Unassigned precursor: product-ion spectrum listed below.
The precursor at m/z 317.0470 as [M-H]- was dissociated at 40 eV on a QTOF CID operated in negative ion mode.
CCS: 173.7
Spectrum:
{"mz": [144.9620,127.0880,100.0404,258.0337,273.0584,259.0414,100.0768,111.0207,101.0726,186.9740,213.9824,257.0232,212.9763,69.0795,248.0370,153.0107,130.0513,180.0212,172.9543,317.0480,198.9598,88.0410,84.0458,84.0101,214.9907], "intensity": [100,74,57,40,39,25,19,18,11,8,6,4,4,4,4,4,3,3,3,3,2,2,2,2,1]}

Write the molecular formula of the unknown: C13H16Cl2N2O3
Structure, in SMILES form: CC(NC(=O)CN(C)CC(=O)O)c1ccc(Cl)c(Cl)c1
